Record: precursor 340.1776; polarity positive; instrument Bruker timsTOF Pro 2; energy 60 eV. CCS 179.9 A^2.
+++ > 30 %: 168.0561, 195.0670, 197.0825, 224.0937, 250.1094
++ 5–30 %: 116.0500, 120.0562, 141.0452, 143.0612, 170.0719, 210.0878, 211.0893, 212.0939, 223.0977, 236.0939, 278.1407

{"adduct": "[M+H]+", "formula": "C18H21N5O2", "fragments": "250.1094 C14H12N5+; 224.0937 C12H10N5+; 195.0670 C11H7N4+", "groups": "alcohol, benzene ring, piperidine, imidazole, pyrimidine", "smiles": "OCCOC1CCCN(c2ncnc3c2ncn3-c2ccccc2)C1", "name": "2-{[1-(9-phenyl-9H-purin-6-yl)piperidin-3-yl]oxy}ethan-1-ol"}
